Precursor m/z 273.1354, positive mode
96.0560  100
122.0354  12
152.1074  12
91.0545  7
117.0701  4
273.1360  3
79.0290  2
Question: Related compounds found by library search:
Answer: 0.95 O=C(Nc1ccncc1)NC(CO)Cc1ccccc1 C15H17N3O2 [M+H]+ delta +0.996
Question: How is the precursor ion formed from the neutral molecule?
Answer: [M+H]+
Question: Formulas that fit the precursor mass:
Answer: C9H19F3N4S (-0.5 ppm), C6H18ClFN8O (+1.9 ppm), C14H16N4O2 (+2.9 ppm), C11H20ClF3N2 (+5.2 ppm); 19 CHNOPSFCl formulas within 10 ppm
Question: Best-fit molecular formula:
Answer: C14H16N4O2
Question: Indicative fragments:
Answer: 91.0545 = benzyl/tropylium
Question: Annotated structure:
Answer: O=C(Nc1cccnn1)NC(CO)Cc1ccccc1
Question: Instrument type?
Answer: Bruker timsTOF Pro 2
Question: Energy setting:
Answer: stepped 20/40/60 eV
Question: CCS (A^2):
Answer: 162.3
